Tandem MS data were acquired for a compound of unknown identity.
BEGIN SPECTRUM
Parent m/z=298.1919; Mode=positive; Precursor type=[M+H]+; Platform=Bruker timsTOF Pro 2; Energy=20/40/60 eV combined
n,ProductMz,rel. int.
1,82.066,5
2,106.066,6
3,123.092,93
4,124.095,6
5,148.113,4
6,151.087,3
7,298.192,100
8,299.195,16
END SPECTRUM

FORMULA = C18H23N3O
SMILES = Cc1c(CC(=O)Nc2cccc3c2CCCC3)c(C)nn1C
